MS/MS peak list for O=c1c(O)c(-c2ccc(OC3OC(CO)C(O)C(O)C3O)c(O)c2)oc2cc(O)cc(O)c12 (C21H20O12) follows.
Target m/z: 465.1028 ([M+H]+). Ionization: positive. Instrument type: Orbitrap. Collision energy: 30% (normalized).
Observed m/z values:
{71.0488, 30} C4H7O+
{85.0280, 62} C4H5O2+
{265.0201, 30}
{303.0502, 1000} C15H11O7+
{319.0452, 89}
